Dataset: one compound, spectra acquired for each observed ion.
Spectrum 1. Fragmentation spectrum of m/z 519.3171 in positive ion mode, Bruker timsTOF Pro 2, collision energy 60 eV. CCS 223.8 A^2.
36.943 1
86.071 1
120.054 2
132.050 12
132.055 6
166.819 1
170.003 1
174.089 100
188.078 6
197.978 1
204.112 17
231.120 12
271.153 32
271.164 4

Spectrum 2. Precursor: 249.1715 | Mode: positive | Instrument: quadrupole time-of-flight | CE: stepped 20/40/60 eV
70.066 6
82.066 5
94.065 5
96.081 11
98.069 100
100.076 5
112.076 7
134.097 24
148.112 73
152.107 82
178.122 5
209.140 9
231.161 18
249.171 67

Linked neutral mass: 248.1639 from 519.3171 as [2M+Na]+; 248.1642 from 249.1715 as [M+H]+
- Which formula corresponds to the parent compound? C13H20N4O
- Annotated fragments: from the [M+H]+ precursor, 231.161 C13H19N4+; 152.107 C9H14NO+; 148.112 C10H14N+; 134.097 C9H12N+; 96.081 C6H10N+
- Structure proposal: CC#CCN1CCCC(O)(Cc2nncn2C)C1
